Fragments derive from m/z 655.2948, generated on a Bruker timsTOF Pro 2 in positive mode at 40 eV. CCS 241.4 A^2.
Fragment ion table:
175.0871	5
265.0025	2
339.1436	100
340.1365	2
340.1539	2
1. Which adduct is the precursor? [2M+Na]+
2. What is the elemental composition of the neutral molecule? C16H20N4O3
3. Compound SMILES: COc1cc(CNC(=O)N2CCCC2c2cc(C)no2)ccn1
